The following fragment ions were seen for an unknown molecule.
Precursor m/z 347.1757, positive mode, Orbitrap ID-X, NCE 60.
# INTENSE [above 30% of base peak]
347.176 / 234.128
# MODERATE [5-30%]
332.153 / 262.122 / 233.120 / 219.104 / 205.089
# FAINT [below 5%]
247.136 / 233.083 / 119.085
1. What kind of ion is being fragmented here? [M+H]+
2. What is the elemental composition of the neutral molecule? C22H22N2O2
3. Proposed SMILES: CCc1ccc(-c2cc(C(=O)N3CCOCC3)c3ccccc3n2)cc1
